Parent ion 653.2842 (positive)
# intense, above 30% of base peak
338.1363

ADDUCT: [2M+Na]+
FORMULA: C18H21NO4
FRAGMENTS: 338.1363 C18H21NNaO4+
INSTRUMENT: Bruker timsTOF Pro 2
COLLISION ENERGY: 20 eV
CCS: 261.2
